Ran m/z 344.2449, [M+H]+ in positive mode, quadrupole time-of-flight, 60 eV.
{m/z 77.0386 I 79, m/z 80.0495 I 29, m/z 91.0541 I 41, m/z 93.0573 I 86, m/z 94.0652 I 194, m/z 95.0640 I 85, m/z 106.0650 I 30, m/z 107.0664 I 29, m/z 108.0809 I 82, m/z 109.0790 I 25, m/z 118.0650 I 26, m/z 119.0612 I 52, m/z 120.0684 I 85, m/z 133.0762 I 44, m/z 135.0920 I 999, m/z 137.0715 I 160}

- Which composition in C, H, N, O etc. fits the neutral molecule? C19H29N5O
- Parent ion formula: C19H30N5O+
- Structural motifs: amide, pyrazole
- Can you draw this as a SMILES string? CC(C)c1cc(C(=O)NC2CCCc3c2cnn3C)nn1C(C)(C)C
